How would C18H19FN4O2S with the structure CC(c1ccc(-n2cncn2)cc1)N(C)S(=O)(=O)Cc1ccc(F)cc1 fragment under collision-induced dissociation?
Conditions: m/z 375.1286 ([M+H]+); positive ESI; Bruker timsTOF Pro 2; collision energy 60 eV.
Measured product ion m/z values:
intense, above 30% of base peak	174.103	187.098
moderate, 5-30%	119.060	133.089	145.064	159.079
faint, below 5%	91.054	117.057	118.065	131.060	133.076	144.056	145.077	158.072	171.066	172.083
CCS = 189.6
